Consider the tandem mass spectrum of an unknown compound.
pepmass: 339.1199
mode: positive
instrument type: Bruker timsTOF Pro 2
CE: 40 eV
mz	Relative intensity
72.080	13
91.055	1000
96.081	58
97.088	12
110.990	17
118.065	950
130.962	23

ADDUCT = [M+H]+
FORMULA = C16H22N2O2S2
SMILES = CCN(CC)Cc1ccc(CNS(=O)(=O)c2cccs2)cc1
